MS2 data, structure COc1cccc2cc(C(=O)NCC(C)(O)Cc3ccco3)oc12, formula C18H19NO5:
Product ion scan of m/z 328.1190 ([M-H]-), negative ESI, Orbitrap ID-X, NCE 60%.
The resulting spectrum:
strong (>30%): 70.029 [C3H4NO-] 98.024 [C4H4NO2-] 132.021 [C8H4O2-] 147.044 [C9H7O2-]
medium (5-30%): 41.998 [CNO-] 81.034 [C5H5O-]
weak (<5%): 117.034 [C8H5O-]
